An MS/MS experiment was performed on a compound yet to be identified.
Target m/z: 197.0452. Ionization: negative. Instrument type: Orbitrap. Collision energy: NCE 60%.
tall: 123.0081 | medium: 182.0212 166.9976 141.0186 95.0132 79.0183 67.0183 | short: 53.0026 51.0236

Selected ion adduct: [M-H]-. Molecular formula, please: C9H10O5. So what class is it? Benzenoids / Benzene and substituted derivatives. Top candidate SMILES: COC(=O)c1cc(O)c(O)c(OC)c1. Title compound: m3OMG. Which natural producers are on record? Crinodendron hookerianum, Acer rubrum.
